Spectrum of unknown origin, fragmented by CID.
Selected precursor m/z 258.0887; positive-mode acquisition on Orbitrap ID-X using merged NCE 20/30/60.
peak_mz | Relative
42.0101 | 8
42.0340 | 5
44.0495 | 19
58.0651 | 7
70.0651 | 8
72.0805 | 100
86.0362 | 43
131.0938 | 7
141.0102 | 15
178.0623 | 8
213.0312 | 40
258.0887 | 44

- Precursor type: [M+H]+
- Parent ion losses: C2H7N (dimethylamine or ethylamine) to 213.0312
- Molecular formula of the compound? C12H16ClNO3
- Deduced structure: CN(C)CCOC(=O)COc1ccc(Cl)cc1
- Which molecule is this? meclofenoxate
